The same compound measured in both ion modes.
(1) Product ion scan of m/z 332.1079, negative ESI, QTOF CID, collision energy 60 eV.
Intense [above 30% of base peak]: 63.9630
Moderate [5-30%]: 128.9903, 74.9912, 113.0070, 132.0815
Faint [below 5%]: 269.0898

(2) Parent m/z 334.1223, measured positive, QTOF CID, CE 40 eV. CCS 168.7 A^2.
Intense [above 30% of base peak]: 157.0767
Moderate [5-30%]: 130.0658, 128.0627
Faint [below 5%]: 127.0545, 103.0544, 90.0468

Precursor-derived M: 333.1152 from 332.1079 as [M-H]-; 333.1150 from 334.1223 as [M+H]+.
Formula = C16H19N3O3S
Fragments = from the [M+H]+ precursor, 157.0767 C10H9N2+
Smiles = CC(C(=O)NC1CC1)S(=O)(=O)Cc1ccc(-n2cccn2)cc1
